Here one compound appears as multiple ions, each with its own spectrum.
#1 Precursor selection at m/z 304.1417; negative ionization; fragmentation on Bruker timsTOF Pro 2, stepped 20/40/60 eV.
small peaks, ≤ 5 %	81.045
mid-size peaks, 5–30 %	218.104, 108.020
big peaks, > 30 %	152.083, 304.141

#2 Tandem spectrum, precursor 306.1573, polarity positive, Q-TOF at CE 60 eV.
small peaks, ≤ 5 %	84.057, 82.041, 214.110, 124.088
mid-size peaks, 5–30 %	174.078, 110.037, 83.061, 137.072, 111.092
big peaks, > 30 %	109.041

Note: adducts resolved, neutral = 305.1490 from 304.1417 as [M-H]-, 305.1500 from 306.1573 as [M+H]+.
Formula	C14H19N5O3
Fragments	from the [M-H]- precursor, 218.104 C10H12N5O-, 152.083 C7H10N3O-, 108.020 C4H2N3O-, 81.045 C4H5N2-
Smiles	CCn1nc(C)cc1C(=O)Nc1ccn(C(C)(C)C(=O)O)n1
Name	2-[3-(1-ethyl-3-methyl-1H-pyrazole-5-amido)-1H-pyrazol-1-yl]-2-methylpropanoic acid
